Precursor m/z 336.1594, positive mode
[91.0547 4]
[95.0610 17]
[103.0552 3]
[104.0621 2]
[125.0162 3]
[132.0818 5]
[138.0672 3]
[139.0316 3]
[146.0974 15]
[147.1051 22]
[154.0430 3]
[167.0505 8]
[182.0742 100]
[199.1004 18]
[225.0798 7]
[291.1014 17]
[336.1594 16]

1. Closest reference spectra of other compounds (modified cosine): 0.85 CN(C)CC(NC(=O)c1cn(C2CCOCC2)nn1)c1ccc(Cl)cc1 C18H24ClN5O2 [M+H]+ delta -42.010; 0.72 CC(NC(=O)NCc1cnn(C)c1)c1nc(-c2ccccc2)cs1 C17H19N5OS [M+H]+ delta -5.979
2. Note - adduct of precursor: [M+H]+
3. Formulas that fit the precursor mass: C16H22ClN5O (+2.5 ppm), C16H30ClNS2 (+3.9 ppm), C13H25F4NO2S (-6.2 ppm), C13H22FN3O6 (+8.5 ppm); 43 CHNOPSFCl formulas within 10 ppm
4. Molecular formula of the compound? C16H22ClN5O
5. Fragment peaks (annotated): 199.1004 C10H16ClN2+, 182.0742 C10H13ClN+, 147.1051 C10H13N+
6. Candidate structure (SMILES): CN(C)CC(NC(=O)NCc1ccnn1C)c1ccc(Cl)cc1
7. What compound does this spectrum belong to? 1-[1-(4-chlorophenyl)-2-(dimethylamino)ethyl]-3-[(1-methyl-1H-pyrazol-5-yl)methyl]urea
8. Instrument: Bruker timsTOF Pro 2
9. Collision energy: 20/40/60 eV combined
10. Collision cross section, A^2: 179.4
